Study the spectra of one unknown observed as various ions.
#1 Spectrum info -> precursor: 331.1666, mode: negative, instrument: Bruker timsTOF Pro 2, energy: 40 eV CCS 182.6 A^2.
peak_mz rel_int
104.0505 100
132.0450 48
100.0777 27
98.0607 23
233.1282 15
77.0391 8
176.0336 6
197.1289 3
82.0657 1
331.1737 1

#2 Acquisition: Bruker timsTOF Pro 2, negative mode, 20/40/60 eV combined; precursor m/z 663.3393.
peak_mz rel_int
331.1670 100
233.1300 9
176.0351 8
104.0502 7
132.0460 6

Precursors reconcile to 332.1739 from 331.1666 as [M-H]-, 332.1733 from 663.3393 as [2M-H]-.
Q: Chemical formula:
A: C18H24N2O4
Q: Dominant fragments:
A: from the [2M-H]- precursor, 331.1670 C18H23N2O4-; 233.1300 C13H17N2O2-; 176.0351 C9H6NO3-; 132.0460 C8H6NO-; 104.0502 C7H6N-
Q: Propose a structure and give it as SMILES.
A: N1(C(=O)NCc2cccc(C(=O)O)c2)CCC(OC2CCC2)CC1
